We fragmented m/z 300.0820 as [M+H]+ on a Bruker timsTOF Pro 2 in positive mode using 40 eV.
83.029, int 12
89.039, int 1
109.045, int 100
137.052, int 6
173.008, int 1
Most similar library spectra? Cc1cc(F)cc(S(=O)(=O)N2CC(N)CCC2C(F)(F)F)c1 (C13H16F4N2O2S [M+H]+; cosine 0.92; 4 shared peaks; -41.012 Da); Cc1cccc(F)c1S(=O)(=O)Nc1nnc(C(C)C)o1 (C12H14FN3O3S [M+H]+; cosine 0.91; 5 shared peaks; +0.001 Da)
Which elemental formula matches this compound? C12H14FN3O3S
Which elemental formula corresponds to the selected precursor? C12H15FN3O3S+
What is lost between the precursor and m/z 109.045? C5H9N3O3S
Functional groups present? sulfonamide; benzene ring; aryl fluoride
Structure, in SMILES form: c1c(S(=O)(=O)Nc2nnc(C(C)C)o2)ccc(C)c1F
